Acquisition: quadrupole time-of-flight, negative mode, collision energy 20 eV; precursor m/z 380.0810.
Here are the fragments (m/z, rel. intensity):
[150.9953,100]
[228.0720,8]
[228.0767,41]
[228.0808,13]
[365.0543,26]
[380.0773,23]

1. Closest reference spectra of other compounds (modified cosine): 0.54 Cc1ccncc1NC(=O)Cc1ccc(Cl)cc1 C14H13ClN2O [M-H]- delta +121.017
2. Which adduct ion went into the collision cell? [M-H]-
3. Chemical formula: C20H16ClN3O3
4. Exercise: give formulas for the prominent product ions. 365.0543 C19H12ClN3O3-; 228.0767 C12H10N3O2-; 150.9953 C8H4ClO-
5. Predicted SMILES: Cc1c(NC(=O)c2cc3cc(Cl)ccc3o2)c(=O)n(-c2ccccc2)n1C
